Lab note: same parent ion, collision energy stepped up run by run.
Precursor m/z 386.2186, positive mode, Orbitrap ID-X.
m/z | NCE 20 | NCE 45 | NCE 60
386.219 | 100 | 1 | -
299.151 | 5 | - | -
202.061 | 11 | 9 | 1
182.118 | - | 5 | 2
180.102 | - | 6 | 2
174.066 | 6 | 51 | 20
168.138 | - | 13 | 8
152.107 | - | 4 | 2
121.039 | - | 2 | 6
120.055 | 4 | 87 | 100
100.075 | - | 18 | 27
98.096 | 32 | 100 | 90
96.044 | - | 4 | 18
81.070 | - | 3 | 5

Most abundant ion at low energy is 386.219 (C20H28N5O3+); at high energy it is 120.055 (C6H6N3+).
- Precursor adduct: [M+H]+
- Assign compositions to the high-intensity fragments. 202.061 C10H8N3O2+; 174.066 C9H8N3O+; 168.138 C10H18NO+; 120.055 C6H6N3+; 100.075 C5H10NO+; 98.096 C6H12N+; 96.044 C5H6NO+
- Suggest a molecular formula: C20H27N5O3
- 2D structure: O=C(CCc1nc(-c2ccccn2)no1)N1CCC(CN2CCOCC2)CC1
